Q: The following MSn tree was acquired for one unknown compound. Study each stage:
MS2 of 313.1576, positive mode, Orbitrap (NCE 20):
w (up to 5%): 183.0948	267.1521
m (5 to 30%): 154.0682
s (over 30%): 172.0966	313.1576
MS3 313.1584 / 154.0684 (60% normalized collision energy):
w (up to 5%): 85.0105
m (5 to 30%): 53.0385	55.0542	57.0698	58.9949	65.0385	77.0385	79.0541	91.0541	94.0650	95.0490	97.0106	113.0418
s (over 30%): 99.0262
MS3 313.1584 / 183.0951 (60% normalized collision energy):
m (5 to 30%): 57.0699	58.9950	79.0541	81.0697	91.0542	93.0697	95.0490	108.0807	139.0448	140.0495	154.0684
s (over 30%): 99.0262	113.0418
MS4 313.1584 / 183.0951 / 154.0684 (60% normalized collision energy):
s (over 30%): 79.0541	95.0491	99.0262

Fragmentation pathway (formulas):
C15H25N2O3S+, minus C7H13NO3 gives C8H12NS+
C15H25N2O3S+, minus C6H10O3 gives C9H15N2S+, minus CH3N gives C8H12NS+
{"adduct": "[M+H]+", "formula": "C15H24N2O3S", "smiles": "COC1(C(=O)O)CCN(Cc2nc(C(C)(C)C)cs2)CC1"}
